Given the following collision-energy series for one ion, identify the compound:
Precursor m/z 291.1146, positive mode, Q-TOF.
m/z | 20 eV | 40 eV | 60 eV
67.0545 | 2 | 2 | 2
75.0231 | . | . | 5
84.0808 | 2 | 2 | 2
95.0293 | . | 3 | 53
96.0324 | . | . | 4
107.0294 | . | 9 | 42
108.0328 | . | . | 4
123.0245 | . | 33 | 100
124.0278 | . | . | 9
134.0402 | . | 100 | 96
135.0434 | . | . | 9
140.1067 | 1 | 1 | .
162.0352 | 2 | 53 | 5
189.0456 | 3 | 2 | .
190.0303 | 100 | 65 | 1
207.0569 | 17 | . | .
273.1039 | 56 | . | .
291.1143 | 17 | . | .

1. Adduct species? [M+H]+
2. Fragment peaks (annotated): 273.1039 C15H14FN2O2+, 207.0569 C10H8FN2O2+, 190.0303 C10H5FNO2+, 162.0352 C9H5FNO+, 134.0402 C8H5FN+, 95.0293 C6H4F+
3. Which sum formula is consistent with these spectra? C15H15FN2O3
4. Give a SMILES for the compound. O=C(NC1CCCC1O)c1ncoc1-c1ccc(F)cc1
